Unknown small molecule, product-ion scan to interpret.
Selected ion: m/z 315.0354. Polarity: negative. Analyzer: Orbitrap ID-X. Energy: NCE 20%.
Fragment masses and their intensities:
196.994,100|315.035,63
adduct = [M-H]-
neutral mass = 316.0437
precursor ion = C16H12ClN2OS-
fragments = 196.994 C8H6ClN2S-
formula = C16H13ClN2OS
rdbe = 11
groups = amide, benzene ring, thiazole, aryl chloride
smiles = Cc1cc2sc(NC(=O)Cc3ccccc3)nc2cc1Cl
